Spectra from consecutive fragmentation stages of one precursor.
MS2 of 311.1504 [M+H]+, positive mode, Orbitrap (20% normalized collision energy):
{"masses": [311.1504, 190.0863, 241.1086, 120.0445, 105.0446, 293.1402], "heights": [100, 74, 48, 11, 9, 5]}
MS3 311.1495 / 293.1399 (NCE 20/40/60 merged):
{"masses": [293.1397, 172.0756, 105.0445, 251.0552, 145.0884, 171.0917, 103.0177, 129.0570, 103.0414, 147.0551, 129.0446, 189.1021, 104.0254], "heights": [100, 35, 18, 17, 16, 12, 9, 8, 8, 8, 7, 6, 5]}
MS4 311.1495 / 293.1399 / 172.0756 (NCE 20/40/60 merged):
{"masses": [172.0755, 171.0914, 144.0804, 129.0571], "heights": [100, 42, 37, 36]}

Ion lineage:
C17H19N4O2+, minus H2O gives C17H17N4O+, minus C6H7N3 gives C11H10NO+
FORMULA	C17H18N4O2
SMILES	CCCC(=O)Nc1ccc(C(=O)NN=Cc2cccnc2)cc1
